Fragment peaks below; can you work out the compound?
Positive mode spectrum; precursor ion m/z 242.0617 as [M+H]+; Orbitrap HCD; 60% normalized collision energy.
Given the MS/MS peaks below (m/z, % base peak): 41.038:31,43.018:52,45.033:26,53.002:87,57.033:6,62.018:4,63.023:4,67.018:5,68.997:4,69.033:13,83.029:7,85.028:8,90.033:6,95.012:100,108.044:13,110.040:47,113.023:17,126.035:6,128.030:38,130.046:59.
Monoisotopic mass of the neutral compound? 241.0550. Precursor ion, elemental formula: C11H10F2NO3+. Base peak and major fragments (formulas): 130.046 C6H6F2N+, 95.012 C5H3O2+, 53.002 C3HO+. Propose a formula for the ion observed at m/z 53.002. C3HO+. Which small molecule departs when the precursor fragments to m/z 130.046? C5H4O3. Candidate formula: C11H9F2NO3. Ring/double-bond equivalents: 7. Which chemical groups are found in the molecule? carboxylic acid; amide; benzene ring; aryl fluoride. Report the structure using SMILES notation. C(=O)(O)C1(C(=O)Nc2c(F)cccc2F)CC1.
